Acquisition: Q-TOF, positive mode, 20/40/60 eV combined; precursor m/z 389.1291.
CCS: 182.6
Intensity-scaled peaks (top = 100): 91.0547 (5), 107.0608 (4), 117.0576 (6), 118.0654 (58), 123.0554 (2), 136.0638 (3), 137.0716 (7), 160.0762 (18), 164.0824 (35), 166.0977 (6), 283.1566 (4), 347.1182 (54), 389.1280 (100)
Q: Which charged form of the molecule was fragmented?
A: [M+H]+
Q: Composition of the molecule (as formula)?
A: C18H20N4O4S
Q: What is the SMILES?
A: CC(=O)N1CCc2ccc(S(=O)(=O)N3CCc4c(ncn(C)c4=O)C3)cc21
